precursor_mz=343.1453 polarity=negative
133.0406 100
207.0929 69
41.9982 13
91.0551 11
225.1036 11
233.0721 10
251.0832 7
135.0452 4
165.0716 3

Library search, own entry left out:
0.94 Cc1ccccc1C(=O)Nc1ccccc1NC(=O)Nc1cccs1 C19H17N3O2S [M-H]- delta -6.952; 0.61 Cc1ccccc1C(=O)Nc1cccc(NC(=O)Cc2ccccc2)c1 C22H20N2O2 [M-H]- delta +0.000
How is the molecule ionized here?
[M-H]-
Formula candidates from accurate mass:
C22H20N2O2 (+0.3 ppm), C12H18F2N8O2 (+1.4 ppm), C19H21FN2O3 (-3.0 ppm), C10H23F2N6O3P (-3.4 ppm); 30 CHNOPSFCl formulas within 5 ppm
What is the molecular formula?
C22H20N2O2
Can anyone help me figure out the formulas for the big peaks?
225.1036 C14H13N2O-, 207.0929 C14H11N2-, 133.0406 C7H5N2O-, 91.0551 C7H7-, 41.9982 CNO-
Structure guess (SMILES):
N(C(=O)c1ccccc1C)c1ccccc1NC(=O)c1ccccc1C
Instrument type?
Orbitrap ID-X
CE:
NCE 60%
